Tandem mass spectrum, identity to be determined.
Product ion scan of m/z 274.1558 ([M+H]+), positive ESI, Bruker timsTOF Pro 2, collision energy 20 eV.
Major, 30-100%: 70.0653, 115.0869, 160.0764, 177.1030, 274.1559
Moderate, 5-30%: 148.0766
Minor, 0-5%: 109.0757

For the [M+H]+ case the neutral comes to 274.1558 - 1.0073 = 273.1485 Da.
Note: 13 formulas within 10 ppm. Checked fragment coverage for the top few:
C12H20FN3O3 -1.3 ppm, 35%
C15H19N3O2 +2.9 ppm, 99%
C10H20ClN7 +6.0 ppm, 79%
C8H16FN9O +8.6 ppm, 99%
Rather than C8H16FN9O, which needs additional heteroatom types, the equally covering C15H19N3O2 is selected (+2.9 ppm, RDBE 8).
Subformula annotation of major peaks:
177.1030 C10H13N2O+, loss of C5H7NO
160.0764 C10H10NO+, loss of C5H10N2O
148.0766 C9H10NO+, loss of C6H10N2O
115.0869 C5H11N2O+, loss of C10H9NO
70.0653 C4H8N+, loss of C11H12N2O2; pyrrolinium (proline/pyrrolidine immonium)
So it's Cc1cccc2oc(CCNC(=O)C3CCCN3)nc12, which fits C15H19N3O2.
